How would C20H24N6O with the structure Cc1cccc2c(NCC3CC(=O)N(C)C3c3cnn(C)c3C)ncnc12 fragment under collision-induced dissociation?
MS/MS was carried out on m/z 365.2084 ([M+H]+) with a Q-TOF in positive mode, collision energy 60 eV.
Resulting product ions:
  116.050 13.2 C8H6N+
  135.092 19.3 C8H11N2+
  143.061 25.3 C9H7N2+
  145.076 28.6 C9H9N2+
  147.092 14.3 C9H11N2+
  157.064 92.4
  172.088 100.0 C10H10N3+
